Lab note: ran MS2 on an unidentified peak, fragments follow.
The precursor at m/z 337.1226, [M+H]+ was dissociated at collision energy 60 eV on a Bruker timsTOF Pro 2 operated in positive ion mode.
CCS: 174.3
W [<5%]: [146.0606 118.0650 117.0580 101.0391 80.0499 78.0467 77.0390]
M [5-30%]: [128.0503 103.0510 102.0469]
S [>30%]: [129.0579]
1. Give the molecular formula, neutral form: C16H20N2O4S
2. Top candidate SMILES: COCC1CC(OC)CN1S(=O)(=O)c1cccc2ncccc12
